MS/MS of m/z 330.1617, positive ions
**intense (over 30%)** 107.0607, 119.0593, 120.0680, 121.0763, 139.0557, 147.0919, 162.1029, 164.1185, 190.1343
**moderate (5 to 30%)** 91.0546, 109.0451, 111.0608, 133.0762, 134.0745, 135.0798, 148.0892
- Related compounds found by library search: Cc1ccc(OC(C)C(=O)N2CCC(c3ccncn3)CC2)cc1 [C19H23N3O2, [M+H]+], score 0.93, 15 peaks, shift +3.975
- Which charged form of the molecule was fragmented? [M+H]+
- Formulas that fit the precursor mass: C12H28ClN3O3S (+1.3 ppm), C18H20FN3O2 (+1.4 ppm), C21H19N3O (+4.9 ppm), C14H26ClF2NO3 (-7.6 ppm), C16H19F4N3 (+8.9 ppm); 39 CHNOPSFCl formulas within 10 ppm
- Best-fit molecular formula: C18H20FN3O2
- Major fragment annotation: 139.0557 C8H8FO+, 121.0763 C7H9N2+, 107.0607 C6H7N2+
- Which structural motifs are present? amide; benzene ring; piperidine; pyrimidine; aryl fluoride
- 2D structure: CC(Oc1ccccc1F)C(=O)N1CCC(c2ccncn2)CC1
- Which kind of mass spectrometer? Bruker timsTOF Pro 2
- Collision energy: 40 eV
- CCS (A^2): 176.2
